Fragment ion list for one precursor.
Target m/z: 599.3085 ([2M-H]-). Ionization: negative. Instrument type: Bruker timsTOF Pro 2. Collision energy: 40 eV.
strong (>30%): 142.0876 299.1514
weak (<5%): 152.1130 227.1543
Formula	C16H20N4O2
Smiles	O=C(O)CCC1CCCN1Cc1cn(-c2ccccc2)nn1
